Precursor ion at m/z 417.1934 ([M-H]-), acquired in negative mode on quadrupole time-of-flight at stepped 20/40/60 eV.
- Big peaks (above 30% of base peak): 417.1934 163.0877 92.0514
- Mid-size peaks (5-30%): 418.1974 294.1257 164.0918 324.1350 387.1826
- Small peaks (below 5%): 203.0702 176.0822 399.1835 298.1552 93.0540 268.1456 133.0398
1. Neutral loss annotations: CH2O (formaldehyde) to 387.1826
2. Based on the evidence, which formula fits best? C24H26N4O3
3. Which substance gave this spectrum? 2-{1-[(2S,3S)-2-(1-benzyl-1H-pyrazol-4-yl)oxolan-3-yl]-N-methylformamido}-N-phenylacetamide
4. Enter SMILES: CN(CC(=O)Nc1ccccc1)C(=O)C1CCOC1c1cnn(Cc2ccccc2)c1
